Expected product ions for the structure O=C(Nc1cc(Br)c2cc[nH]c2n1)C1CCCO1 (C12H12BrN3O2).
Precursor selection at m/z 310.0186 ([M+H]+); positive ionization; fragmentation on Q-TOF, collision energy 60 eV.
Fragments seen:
FAINT, <5%: 105.046 / 132.056 / 157.064 / 159.043 / 170.072 / 210.976 / 212.965 / 237.960 | MODERATE, 5-30%: 71.049 / 106.052 / 211.982 | INTENSE, >30%: 116.037 / 133.064 / 194.956
Collision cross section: 161.2
